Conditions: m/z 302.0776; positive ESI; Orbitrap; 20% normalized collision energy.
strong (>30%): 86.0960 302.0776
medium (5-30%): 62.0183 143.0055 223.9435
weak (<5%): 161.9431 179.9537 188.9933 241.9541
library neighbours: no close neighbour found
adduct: [M+H]+
formula: C14H17ClFNOS
smiles: O=C(CSCc1c(F)cccc1Cl)N1CCCCC1
name: 1-{[(2-chloro-6-fluorobenzyl)sulfanyl]acetyl}piperidine
